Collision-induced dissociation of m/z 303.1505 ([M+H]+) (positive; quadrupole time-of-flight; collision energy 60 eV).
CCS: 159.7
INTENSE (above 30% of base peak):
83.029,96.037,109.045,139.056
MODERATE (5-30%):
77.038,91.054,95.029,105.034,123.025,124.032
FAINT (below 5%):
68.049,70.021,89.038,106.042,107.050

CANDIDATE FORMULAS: C17H19FN2O2 (+0.6 ppm), C10H19FN8S (-1.7 ppm), C12H22F4N2S (-2.5 ppm), C11H21F3N2O4 (-7.0 ppm); 32 CHNOPSFCl formulas within 10 ppm
FORMULA: C17H19FN2O2
PRECURSOR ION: C17H20FN2O2+
FRAGMENTS: 139.056 C8H8FO+; 109.045 C7H6F+; 96.037 C6H5F+
DIAGNOSTIC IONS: 109.045 = fluorobenzyl, 91.054 = benzyl/tropylium, 77.038 = phenyl
SMILES: COc1cccc(CN2CCC(Oc3cccnc3)C2)c1F
